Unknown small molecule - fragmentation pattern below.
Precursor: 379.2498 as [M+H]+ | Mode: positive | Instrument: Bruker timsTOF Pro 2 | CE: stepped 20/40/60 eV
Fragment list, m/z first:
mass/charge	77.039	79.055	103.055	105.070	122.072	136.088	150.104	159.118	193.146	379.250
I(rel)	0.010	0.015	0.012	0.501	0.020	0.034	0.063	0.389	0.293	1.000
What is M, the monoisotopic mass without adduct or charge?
378.2420
Elemental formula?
C23H30N4O
Which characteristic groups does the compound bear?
amide, aniline nitrogen, benzene ring
In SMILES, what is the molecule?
c1cc(C)cc(C2(C(=O)N3CCCN(c4ccc(C)nn4)CC3)CCCC2)c1
